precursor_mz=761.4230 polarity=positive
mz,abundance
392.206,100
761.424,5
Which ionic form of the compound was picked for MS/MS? [2M+Na]+
Which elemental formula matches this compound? C20H27N5O2
Which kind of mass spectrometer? Bruker timsTOF Pro 2
Collision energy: 20 eV
CCS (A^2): 288.8
